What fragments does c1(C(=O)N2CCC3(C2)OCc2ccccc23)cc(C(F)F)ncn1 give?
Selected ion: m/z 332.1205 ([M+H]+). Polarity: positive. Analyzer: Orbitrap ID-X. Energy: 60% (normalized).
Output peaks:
[55.018:4]
[91.054:85]
[103.054:11]
[105.070:5]
[115.054:12]
[116.062:14]
[117.070:9]
[128.062:10]
[129.026:43]
[129.070:36]
[131.085:71]
[141.070:18]
[147.036:15]
[156.081:77]
[157.089:100]
[175.032:8]
